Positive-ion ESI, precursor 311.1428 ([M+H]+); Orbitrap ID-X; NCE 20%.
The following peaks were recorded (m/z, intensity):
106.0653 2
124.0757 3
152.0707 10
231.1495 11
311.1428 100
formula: C15H22N2O3S
smiles: CCc1cccnc1C(=O)N1CCCC(S(C)(=O)=O)CC1
